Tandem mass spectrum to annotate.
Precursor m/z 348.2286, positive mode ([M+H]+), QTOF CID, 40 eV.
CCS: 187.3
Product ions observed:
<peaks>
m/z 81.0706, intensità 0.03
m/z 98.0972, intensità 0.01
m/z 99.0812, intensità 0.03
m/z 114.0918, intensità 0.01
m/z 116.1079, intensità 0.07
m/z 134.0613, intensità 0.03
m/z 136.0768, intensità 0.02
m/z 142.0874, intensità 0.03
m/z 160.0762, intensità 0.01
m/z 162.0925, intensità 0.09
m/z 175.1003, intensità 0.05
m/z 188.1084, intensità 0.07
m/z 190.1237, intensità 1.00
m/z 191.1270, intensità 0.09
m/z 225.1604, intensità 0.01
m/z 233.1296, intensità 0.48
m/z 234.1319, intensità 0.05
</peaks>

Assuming [M+H]+, what neutral mass results? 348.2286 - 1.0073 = 347.2213 Da.
10 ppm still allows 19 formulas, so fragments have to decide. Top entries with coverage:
C19H29N3O3 +1.2 ppm, 92%
C13H30N7O2P +4.2 ppm, 38%
C12H26FN9O2 +5.7 ppm, 40%
C15H25N9O +9.0 ppm, 68%
Unlike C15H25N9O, C19H29N3O3 can explain m/z 142.0874, namely as C7H12NO2+.
Top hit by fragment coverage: C19H29N3O3 [+1.2 ppm, RDBE 7]
Fragment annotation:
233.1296 C13H17N2O2+, loss of C6H13NO
190.1237 C12H16NO+, loss of C7H14N2O2
188.1084 C12H14NO+, loss of C7H16N2O2
175.1003 C11H13NO+, loss of C8H17N2O2
162.0925 C10H12NO+, loss of C9H18N2O2
142.0874 C7H12NO2+, loss of C12H18N2O
116.1079 C6H14NO+, loss of C13H16N2O2
Identified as COc1cccc(N2CCCC(NC(=O)N3CCC(C)C3CO)C2)c1 (molecular formula C19H29N3O3).
